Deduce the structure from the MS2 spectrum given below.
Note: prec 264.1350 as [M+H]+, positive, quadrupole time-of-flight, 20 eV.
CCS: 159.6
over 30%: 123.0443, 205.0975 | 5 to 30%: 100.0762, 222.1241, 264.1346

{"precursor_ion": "C13H18N3O3+", "neutral_losses": "C2H2O (ketene) to 222.1241", "formula": "C13H17N3O3", "rdbe": "7", "groups": "amide; furan", "smiles": "CCc1occc1-c1nc(C(C)(C)NC(C)=O)no1"}
